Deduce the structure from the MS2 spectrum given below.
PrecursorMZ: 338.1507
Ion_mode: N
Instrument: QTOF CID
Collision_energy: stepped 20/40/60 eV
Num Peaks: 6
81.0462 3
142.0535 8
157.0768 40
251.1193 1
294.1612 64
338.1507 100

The [M-H]- assignment implies a neutral mass of 338.1507 + 1.0073 = 339.1580 Da.
10 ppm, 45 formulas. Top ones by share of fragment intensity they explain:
C9H19F2N9O3 +0.2 ppm, 100%
C19H21N3O3 -0.9 ppm, 100%
C13H22N7O2P +2.1 ppm, 100%
C12H18FN9O2 +3.6 ppm, 100%
C17H26NO4P -5.8 ppm, 100%
Rather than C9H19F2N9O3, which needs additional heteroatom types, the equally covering C19H21N3O3 is selected (-0.9 ppm, RDBE 11).
Here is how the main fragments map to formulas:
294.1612 C18H20N3O-, loss of carbon dioxide (CO2)
157.0768 C10H9N2-, loss of C9H11NO3
142.0535 C9H6N2-, loss of C10H14NO3
Pieces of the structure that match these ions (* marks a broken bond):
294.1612 *C1CC2CCC1N(C(=O)c1ccc(-n3ccc(C)n3)cc1)C2
157.0768 *c1ccc(-n2ccc(C)n2)cc1
142.0535 *c1ccc(-n2ccc(*)n2)cc1
Hence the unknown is O=C(c1ccc(-n2ccc(C)n2)cc1)N1CC2CCC1C(C(=O)O)C2, corresponding to C19H21N3O3.
